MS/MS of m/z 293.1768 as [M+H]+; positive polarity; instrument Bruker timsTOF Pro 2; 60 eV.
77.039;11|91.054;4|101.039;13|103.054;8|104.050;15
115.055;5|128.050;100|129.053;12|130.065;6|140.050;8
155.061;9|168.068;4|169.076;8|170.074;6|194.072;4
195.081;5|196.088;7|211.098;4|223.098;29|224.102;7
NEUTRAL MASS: 292.1688
CANDIDATE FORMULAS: C15H21FN4O (-1.4 ppm), C18H20N4 (+2.5 ppm), C14H25FO5 (+3.2 ppm), C8H18F2N10 (+3.9 ppm), C10H24N6O2S (+4.7 ppm); 16 CHNOPSFCl formulas within 10 ppm
FORMULA: C18H20N4
DIAGNOSTIC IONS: 77.039 = phenyl
RDBE: 11
SMILES: CCC1CCN(c2cc(-c3ccccc3)nc3ccnn23)C1
NAME: 3-ethyl-1-{5-phenylpyrazolo[1,5-a]pyrimidin-7-yl}pyrrolidine
